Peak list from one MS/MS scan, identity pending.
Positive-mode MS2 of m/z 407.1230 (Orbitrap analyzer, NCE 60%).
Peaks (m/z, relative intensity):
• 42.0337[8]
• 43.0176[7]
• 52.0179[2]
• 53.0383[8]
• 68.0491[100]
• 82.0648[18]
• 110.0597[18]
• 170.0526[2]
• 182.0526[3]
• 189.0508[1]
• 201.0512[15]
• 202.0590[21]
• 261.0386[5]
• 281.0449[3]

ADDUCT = [M+H]+
NEUTRAL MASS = 406.1163
PRECURSOR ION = C20H21F2N2O3S+
FRAGMENTS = 202.0590 C13H8F2+, 201.0512 C13H7F2+, 110.0597 C6H8NO+, 82.0648 C5H8N+, 68.0491 C4H6N+
FORMULA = C20H20F2N2O3S
RDBE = 11
GROUPS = secondary amine, benzene ring, aryl fluoride
SMILES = Cc1noc(C)c1CNC(c1cccc(S(C)(=O)=O)c1)c1cc(F)ccc1F
